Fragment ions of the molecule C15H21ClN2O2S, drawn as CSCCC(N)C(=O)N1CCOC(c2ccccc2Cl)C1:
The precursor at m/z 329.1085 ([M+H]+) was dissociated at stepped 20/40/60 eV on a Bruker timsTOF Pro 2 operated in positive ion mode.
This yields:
>30%: m/z 104.0536 [C4H10NS+]	198.0688 [C10H13ClNO+]
5-30%: m/z 118.0660 [C8H8N+]	125.0166 [C5H5N2S+]	130.0660 [C9H8N+]	144.0815 [C10H10N+]	154.0425 [C8H9ClN+]	180.0583 [C10H11ClN+]	281.1062 [C14H18ClN2O2+]	329.1094 [C15H22ClN2O2S+]
<5%: m/z 226.0636 [C11H13ClNO2+]
